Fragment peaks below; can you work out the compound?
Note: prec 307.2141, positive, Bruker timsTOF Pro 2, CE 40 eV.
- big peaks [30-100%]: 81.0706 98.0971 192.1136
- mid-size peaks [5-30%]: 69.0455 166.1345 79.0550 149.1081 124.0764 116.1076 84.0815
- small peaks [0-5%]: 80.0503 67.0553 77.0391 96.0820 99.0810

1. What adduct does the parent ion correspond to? [M+H]+
2. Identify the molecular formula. C16H26N4O2
3. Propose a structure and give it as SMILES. COC1CCC(NC(=O)NC2CCCCC2n2cccn2)C1
